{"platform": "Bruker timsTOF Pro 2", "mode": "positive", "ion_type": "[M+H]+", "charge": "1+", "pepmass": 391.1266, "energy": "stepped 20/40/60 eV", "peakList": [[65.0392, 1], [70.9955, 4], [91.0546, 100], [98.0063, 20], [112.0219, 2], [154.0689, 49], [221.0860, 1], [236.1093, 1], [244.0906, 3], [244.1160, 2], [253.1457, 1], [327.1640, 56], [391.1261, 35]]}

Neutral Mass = 390.1184
Precursor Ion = C18H23N4O2S2+
Fragments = 154.0689 C8H12NS+, 98.0063 C4H4NS+, 91.0546 C7H7+
Diagnostic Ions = 91.0546 = benzyl/tropylium
Formula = C18H22N4O2S2
Rdbe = 10
Groups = benzene ring; thiazole
Smiles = Cc1nnc(S(=O)(=O)Cc2csc(C(C)(C)C)n2)n1Cc1ccccc1
